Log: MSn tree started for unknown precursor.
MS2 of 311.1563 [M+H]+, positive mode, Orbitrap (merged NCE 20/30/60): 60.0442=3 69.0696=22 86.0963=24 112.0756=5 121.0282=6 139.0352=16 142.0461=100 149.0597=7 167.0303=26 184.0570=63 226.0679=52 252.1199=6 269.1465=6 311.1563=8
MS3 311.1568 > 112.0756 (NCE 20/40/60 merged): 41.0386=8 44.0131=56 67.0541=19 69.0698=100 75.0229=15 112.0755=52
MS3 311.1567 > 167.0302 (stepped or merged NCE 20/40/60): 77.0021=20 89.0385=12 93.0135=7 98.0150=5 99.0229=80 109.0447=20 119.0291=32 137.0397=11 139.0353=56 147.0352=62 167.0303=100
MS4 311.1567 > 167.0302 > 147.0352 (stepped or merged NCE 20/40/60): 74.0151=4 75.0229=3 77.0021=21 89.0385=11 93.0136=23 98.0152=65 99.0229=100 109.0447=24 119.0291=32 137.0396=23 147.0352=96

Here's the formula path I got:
C16H21F2N2O2+ -(C10H11F2NO)-> C6H10NO+
C16H21F2N2O2+ -(C7H16N2O)-> C9H5F2O+
{"formula": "C16H20F2N2O2", "smiles": "CC(=O)NC(CC(=O)NC1CCCC1)c1c(F)cccc1F"}
